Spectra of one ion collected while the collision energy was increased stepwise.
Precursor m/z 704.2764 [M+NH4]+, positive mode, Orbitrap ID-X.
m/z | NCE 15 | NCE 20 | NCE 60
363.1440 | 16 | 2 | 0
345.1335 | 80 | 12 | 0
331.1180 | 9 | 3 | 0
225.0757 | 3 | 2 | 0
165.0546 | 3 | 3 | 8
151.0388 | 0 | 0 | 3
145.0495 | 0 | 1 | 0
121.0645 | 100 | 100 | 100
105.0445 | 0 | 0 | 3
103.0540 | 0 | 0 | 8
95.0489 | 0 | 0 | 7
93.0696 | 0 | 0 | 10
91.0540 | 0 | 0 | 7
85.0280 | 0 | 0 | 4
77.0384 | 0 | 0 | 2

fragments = 363.1440 C19H23O7+; 345.1335 C19H21O6+; 121.0645 C8H9O+
formula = C31H42O17
smiles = CC=C1C(OC2OC(COC3OC(CO)C(O)C(O)C3O)C(O)C(O)C2O)OC=C(C(=O)OC)C1CC(=O)OCCc1ccc(O)cc1
name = Excelside b
